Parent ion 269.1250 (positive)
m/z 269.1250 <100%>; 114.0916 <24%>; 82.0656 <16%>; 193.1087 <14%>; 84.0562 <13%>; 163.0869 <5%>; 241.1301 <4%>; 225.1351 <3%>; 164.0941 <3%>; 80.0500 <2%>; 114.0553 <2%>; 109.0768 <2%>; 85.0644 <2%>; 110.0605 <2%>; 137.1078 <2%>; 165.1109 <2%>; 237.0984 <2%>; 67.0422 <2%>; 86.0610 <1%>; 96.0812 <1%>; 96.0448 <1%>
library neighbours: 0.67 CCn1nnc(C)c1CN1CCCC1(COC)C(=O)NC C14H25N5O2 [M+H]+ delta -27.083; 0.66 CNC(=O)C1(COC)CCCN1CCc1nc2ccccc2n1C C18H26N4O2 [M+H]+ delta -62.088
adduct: [M+H]+
neutral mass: 268.1172
formula: C11H16N4O4
fragments: 193.1087 C9H13N4O+, 114.0916 C6H12NO+, 82.0656 C5H8N+
rdbe: 6
smiles: O=C(c1cnnn1C)N1CCCC1(COC)C(=O)O
name: 2-(methoxymethyl)-1-(1-methyl-1H-1,2,3-triazole-5-carbonyl)pyrrolidine-2-carboxylic acid
instrument: Bruker timsTOF Pro 2
collision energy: 20/40/60 eV combined
ccs: 155.2
